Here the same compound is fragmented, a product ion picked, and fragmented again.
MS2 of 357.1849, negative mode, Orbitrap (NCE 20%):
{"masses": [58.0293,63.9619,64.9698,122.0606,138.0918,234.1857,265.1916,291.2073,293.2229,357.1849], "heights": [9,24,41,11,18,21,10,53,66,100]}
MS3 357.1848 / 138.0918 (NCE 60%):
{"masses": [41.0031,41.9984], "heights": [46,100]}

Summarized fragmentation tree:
C17H29N2O4S-, minus C9H17NO3S gives C8H12NO-
Ion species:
[M-H]-
State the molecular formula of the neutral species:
C17H30N2O4S
Resolved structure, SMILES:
CC(=O)N1CC2(C1)C(C(=O)NC(C)(C)CC(C)(C)C)CCS2(=O)=O
